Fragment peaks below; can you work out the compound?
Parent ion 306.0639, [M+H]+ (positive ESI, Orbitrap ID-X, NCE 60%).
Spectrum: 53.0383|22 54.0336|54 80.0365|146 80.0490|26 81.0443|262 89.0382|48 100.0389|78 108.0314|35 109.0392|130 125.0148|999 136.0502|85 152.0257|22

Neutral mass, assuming [M+H]+: 306.0639 - 1.0073 = 305.0566 Da.
Of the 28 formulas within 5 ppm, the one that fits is C14H12ClN3O3 (-0.3 ppm, RDBE 10).
Going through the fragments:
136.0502 C6H6N3O+, loss of C8H7ClO2
125.0148 C7H6Cl+, loss of C7H7N3O3; chlorobenzyl
109.0392 C5H5N2O+, loss of C9H8ClNO2
100.0389 C4H6NO2+, loss of C10H7ClN2O
89.0382 C7H5+, loss of C7H8ClN3O3
81.0443 C4H5N2+, loss of C10H8ClNO3
80.0365 C4H4N2+, loss of C10H9ClNO3
Parts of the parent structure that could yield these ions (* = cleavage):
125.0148 *Cc1ccc(Cl)cc1
109.0392 *C(=O)c1ccnnc1
89.0382 *Cc1ccc(*)cc1
81.0443 *c1ccnnc1
This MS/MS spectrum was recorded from O=C(O)CN(Cc1ccc(Cl)cc1)C(=O)c1ccnnc1, which has the formula C14H12ClN3O3.
